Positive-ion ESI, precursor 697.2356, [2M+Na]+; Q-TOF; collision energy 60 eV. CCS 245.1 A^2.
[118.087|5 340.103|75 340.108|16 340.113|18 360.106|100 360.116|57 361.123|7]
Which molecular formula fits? C16H17F2N3O3
Determine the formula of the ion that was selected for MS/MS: C32H34F4N6NaO6+
Identity: methyl 2-(4,4-difluorocyclohexaneamido)-1H-1,3-benzodiazole-4-carboxylate
Translate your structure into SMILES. COC(=O)c1cccc2[nH]c(NC(=O)C3CCC(F)(F)CC3)nc12
